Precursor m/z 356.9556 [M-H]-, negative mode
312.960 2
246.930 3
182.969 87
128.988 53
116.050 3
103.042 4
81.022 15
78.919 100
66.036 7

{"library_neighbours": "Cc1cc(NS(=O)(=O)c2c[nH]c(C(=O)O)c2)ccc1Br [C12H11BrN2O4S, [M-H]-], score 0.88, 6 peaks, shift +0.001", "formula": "C12H11BrN2O4S", "fragments": "182.969 C7H6BrN-, 128.988 C4H3NO2S-, 81.022 C4H3NO-, 78.919 Br-, 66.036 C4H4N-", "diagnostic_ions": "78.919 = bromide", "rdbe": "8", "groups": "carboxylic acid; aniline nitrogen; sulfonamide; benzene ring; aryl bromide", "smiles": "Cc1ccc(NS(=O)(=O)c2c[nH]c(C(=O)O)c2)c(Br)c1", "instrument": "Bruker timsTOF Pro 2", "collision_energy": "40 eV", "ccs": "166.0"}
